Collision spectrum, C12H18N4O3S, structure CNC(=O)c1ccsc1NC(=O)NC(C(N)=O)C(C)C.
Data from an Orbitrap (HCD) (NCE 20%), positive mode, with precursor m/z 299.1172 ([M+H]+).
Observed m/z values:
productMz=117.102; relInt=100
productMz=72.080; relInt=95
productMz=183.022; relInt=83
productMz=157.043; relInt=23
productMz=126.000; relInt=17
productMz=251.048; relInt=11
productMz=223.054; relInt=7
